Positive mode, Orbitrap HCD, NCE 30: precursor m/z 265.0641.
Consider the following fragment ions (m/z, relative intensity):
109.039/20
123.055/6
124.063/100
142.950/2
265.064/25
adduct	[M+H]+
candidate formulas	C12H12N2O3S (-0.2 ppm), C10H14F2N2S2 (+0.7 ppm), C20H8O (-2.6 ppm); 21 CHNOPSFCl formulas within 5 ppm
formula	C12H12N2O3S
fragments	124.063 C6H8N2O+, 123.055 C6H7N2O+, 109.039 C5H5N2O+
rdbe	8
groups	methoxy; sulfonamide; benzene ring; pyridine
smiles	COc1ccc(NS(=O)(=O)c2ccccc2)cn1
